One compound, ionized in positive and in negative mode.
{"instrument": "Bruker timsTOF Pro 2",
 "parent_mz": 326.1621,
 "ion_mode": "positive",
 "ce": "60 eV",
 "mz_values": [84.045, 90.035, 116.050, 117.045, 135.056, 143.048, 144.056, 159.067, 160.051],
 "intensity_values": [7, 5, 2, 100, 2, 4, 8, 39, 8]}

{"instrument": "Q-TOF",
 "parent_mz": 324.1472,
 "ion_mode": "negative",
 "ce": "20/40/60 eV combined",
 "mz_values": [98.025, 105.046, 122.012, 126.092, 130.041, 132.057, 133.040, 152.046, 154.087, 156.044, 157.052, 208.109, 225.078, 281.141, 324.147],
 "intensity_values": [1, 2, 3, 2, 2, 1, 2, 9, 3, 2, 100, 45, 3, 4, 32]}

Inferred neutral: 325.1548 from 326.1621 as [M+H]+, 325.1545 from 324.1472 as [M-H]-
Formula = C17H19N5O2
Fragments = from the [M+H]+ precursor, 159.067 C8H7N4+; 144.056 C8H6N3+; 117.045 C7H5N2+; 84.045 C4H6NO+
Smiles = CC(C)(C)N1CC(c2nc(-c3nccc4[nH]ccc34)no2)CC1=O
